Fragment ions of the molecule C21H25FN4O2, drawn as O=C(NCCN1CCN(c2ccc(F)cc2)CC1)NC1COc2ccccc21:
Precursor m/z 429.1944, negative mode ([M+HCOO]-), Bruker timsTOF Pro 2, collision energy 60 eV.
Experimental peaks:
* 93.0353[796]
* 93.0394[154]
* 107.0495[1000] <C7H7O->
* 107.0542[143]
* 134.0600[388] <C8H8NO->
* 134.0632[331]
